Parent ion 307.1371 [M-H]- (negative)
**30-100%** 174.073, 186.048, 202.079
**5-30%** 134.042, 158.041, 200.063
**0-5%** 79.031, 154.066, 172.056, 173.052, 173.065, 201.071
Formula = C15H18F2N4O
Precursor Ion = C15H17F2N4O-
Fragments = 202.079 C11H9FN3-; 200.063 C11H7FN3-; 186.048 C10H5FN3-; 174.073 C11H9FN-; 173.052 C10H6FN2-; 172.056 C11H7FN-
Smiles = C(=O)(Nc1c(C)cnn1Cc1cc(F)ccc1F)NC(C)C
Instrument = Bruker timsTOF Pro 2
Collision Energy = 40 eV
Ccs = 171.6
